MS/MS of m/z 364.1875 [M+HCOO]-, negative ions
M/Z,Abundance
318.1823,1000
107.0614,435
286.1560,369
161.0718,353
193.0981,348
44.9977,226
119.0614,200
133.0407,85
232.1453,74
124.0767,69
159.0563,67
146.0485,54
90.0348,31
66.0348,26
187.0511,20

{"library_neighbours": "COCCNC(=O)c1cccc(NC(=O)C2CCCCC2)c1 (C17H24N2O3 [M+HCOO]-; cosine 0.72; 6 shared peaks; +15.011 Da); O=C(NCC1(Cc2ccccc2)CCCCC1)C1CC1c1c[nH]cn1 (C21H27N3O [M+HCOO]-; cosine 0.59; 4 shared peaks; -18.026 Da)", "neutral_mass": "319.1896", "formula": "C17H25N3O3", "precursor_ion": "C18H26N3O5-", "fragments": "318.1823 C17H24N3O3-, 286.1560 C16H20N3O2-, 193.0981 C10H13N2O2-, 161.0718 C9H9N2O-, 107.0614 C6H7N2-", "smiles": "c1(NC(=O)CCC2CCNC2)cccc(NC(=O)C(C)OC)c1", "instrument": "Orbitrap ID-X, MSn scans merged into one pseudo-MS2", "collision_energy": "NCE 15/20/40/60 merged"}
